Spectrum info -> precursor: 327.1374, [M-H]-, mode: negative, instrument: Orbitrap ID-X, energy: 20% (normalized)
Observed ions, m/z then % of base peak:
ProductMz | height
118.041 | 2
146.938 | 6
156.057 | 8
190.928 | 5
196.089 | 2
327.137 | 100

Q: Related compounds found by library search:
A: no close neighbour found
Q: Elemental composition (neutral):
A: C16H17FN6O
Q: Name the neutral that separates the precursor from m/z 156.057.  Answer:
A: C7H10FN3O
Q: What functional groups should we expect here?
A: nitrile, pyridine, pyrimidine, aryl fluoride
Q: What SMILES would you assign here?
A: Cc1nc(N(C)CC2CN(c3ccc(C#N)cn3)C2)[nH]c(=O)c1F
